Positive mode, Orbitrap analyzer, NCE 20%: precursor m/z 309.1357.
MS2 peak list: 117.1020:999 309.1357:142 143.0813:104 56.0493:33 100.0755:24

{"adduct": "[M+H]+", "formula": "C14H17FN4O3", "smiles": "NCC1CN(C(=O)NCc2noc3ccc(F)cc23)CCO1"}
